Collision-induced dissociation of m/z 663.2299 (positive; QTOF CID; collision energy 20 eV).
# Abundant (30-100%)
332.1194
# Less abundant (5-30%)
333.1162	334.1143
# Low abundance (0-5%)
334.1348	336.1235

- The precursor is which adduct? [2M+H]+
- Formula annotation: C15H17N5O2S
